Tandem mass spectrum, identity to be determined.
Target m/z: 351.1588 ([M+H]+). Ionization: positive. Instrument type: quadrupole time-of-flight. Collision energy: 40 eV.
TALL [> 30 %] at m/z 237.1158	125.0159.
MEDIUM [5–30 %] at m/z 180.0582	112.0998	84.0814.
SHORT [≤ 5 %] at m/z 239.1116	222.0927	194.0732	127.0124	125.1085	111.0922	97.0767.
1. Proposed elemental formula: C17H23ClN4O2
2. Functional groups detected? methoxy; tertiary amine; benzene ring; piperazine; aryl chloride
3. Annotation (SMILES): COCc1noc(C(C)N2CCN(Cc3ccc(Cl)cc3)CC2)n1
